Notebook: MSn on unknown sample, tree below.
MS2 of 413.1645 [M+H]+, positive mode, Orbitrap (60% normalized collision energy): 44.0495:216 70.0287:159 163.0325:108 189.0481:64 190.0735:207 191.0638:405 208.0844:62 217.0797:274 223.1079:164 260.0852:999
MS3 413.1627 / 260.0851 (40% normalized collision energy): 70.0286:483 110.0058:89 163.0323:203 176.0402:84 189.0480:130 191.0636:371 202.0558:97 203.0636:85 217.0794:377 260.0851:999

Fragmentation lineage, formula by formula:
C21H25N4O3S+, minus C8H11NO2 gives C13H14N3OS+
1. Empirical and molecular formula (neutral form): C21H24N4O3S
2. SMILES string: COc1cccc(NC(=O)NCCn2nc(-c3ccsc3)cc2C2CC2)c1OC
